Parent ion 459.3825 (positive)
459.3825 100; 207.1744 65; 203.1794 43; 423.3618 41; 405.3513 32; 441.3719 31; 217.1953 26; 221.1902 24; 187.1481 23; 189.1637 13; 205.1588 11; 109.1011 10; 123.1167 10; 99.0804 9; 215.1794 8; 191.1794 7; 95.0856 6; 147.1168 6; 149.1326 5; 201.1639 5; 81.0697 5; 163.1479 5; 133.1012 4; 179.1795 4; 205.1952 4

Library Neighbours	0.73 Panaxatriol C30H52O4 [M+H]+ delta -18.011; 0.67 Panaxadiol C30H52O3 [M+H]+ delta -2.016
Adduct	[M+H-H2O]+
Neutral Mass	476.3866
Formula	C30H52O4
Fragments	441.3719 C30H49O2+, 423.3618 C30H47O+, 405.3513 C30H45+, 207.1744 C14H23O+, 203.1794 C15H23+
Class	Prenol lipids / Triterpenoids
Np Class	Terpenoids / Triterpenoids / Dammarane and Protostane triterpenoids
Name	Protopanaxatriol
Smiles	CC(C)=CCCC(C)(O)C1CCC2(C)C1C(O)CC1C3(C)CCC(O)C(C)(C)C3C(O)CC12C
Main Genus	Panax
Instrument	Orbitrap ID-X
Collision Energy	20% (normalized)
